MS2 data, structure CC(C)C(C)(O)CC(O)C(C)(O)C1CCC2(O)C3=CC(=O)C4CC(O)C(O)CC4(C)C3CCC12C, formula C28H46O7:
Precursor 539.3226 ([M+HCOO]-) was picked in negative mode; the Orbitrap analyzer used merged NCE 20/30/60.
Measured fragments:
  44.998/16
  85.029/6 = C4H5O2-
  87.045/100 = C4H7O2-
  319.190/23 = C19H27O4-
  493.315/33 = C28H45O7-
  539.322/9
